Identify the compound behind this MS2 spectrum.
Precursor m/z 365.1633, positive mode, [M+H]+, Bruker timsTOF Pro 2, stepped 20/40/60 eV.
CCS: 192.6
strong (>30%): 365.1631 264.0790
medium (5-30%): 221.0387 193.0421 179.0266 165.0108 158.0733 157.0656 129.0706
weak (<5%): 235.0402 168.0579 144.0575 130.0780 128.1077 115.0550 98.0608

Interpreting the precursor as [M+H]+ gives M = 365.1633 - 1.0073, i.e. 364.1560 Da.
formula_candidates=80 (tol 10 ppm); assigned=C19H25ClN2O3; error=+1.8 ppm; rdbe=8
Reading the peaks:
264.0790 C14H15ClNO2+, loss of C5H11NO
193.0421 C11H10ClO+, loss of C8H16N2O2
179.0266 C10H8ClO+, loss of C9H18N2O2
165.0108 C9H6ClO+, loss of C10H20N2O2
157.0656 C11H9O+, loss of C8H17ClN2O2
The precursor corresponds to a C19H25ClN2O3 species with structure CC1COCCN1CCNC(=O)C1CC12CCOc1ccc(Cl)cc12.
